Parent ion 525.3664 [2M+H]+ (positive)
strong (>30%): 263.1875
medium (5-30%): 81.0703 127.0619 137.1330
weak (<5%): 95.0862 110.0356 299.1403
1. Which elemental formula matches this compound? C14H22N4O
2. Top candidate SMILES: CC1(C)C2CCC1(C)C(NC(=O)Nc1cn[nH]c1)C2
3. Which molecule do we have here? 1-(1H-pyrazol-4-yl)-3-{1,7,7-trimethylbicyclo[2.2.1]heptan-2-yl}urea
4. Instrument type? Bruker timsTOF Pro 2
5. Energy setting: 20/40/60 eV combined
6. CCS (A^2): 239.7
